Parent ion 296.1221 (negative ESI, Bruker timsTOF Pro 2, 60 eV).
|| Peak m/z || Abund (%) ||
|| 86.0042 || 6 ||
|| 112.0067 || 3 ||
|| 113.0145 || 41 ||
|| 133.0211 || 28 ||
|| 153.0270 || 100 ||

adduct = [M-H]-
formula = C14H17F2N3O2
smiles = CCONC(=O)C(C(C)C)n1cnc2cc(F)c(F)cc21
name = 2-(5,6-difluoro-1H-1,3-benzodiazol-1-yl)-N-ethoxy-3-methylbutanamide
